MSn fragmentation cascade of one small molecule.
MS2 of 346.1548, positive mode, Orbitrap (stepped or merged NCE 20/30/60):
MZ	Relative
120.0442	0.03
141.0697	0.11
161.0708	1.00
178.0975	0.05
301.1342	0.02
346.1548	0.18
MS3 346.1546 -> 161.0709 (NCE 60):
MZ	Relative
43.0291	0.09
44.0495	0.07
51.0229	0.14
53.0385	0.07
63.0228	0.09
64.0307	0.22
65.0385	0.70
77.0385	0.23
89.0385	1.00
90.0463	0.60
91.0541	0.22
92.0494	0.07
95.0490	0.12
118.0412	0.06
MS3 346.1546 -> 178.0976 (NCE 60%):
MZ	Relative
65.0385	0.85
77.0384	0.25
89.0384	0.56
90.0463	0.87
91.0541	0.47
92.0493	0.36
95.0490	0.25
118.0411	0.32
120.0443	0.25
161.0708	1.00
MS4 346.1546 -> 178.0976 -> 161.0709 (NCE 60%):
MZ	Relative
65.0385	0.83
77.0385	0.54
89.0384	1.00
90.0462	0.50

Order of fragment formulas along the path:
C21H20N3O2+ -(C12H11NO)-> C9H9N2O+
C21H20N3O2+ -(C12H8O)-> C9H12N3O+ -(H3N)-> C9H9N2O+
Which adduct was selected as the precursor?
[M+H]+
What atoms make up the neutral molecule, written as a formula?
C21H19N3O2
Output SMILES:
Cn1nc(CNC(=O)Cc2cccc3ccccc23)cc1-c1ccco1
